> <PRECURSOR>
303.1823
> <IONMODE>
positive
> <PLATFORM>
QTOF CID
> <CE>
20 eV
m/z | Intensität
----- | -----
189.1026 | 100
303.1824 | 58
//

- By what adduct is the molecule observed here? [M+H]+
- Formula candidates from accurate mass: C9H22N10S (+0.2 ppm), C13H23FN4O3 (-1.3 ppm), C16H22N4O2 (+2.5 ppm), C15H26O6 (+6.9 ppm), C13H26N4O2S (-8.7 ppm); 16 CHNOPSFCl formulas within 10 ppm
- Which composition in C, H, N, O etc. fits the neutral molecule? C16H22N4O2
- Annotate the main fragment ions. 189.1026 C11H13N2O+
- Sum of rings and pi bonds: 8
- SMILES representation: NC(=O)C1CCN(C(=O)c2cccnc2N2CCCCC2)C1
